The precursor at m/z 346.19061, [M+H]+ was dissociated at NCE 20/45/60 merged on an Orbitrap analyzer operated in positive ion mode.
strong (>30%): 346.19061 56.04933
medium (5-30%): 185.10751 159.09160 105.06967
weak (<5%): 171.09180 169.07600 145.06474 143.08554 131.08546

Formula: C22H23N3O
Smiles: Cc1cccc(CC(=O)N2CC(n3c(C4CC4)nc4ccccc43)C2)c1
